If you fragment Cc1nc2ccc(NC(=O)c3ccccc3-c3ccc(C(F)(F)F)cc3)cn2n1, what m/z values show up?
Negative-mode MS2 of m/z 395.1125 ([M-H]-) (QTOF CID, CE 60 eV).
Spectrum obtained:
strong (>30%): 201.0516 [C13H7F2-]
medium (5-30%): 221.0580 [C13H8F3-] 181.0460 [C13H6F-] 173.0461 [C8H5N4O-] 147.0674 [C7H7N4-] 132.0456 130.0178 122.0357 77.0134
weak (<5%): 297.0729 233.0533 161.0414 158.0236 79.0286 78.0214
Ion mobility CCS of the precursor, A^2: 192.3
